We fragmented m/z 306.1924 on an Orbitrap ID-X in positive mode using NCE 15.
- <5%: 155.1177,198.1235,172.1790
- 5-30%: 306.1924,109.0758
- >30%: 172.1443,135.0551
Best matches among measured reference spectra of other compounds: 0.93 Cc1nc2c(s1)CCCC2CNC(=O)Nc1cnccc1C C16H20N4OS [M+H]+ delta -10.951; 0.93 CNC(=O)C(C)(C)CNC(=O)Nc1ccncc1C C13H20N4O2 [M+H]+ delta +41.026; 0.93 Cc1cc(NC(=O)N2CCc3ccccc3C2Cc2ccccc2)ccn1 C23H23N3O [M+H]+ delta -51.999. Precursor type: [M+H]+. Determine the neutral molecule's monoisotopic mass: 305.1852. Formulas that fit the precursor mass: C15H23N5O2 (-0.2 ppm), C15H31NOS2 (+1.4 ppm), C12H24FN5O3 (-3.9 ppm), C10H23F4N5O (+4.1 ppm), C14H27NO6 (+4.2 ppm); 6 CHNOPSFCl formulas within 5 ppm. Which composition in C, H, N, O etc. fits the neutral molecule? C15H23N5O2. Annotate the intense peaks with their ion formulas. 198.1235 C9H16N3O2+, 172.1443 C8H18N3O+, 155.1177 C8H15N2O+, 135.0551 C7H7N2O+, 109.0758 C6H9N2+. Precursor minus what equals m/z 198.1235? C6H8N2. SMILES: CNC(=O)CN1CCC(NC(=O)Nc2ccnc(C)c2)CC1.
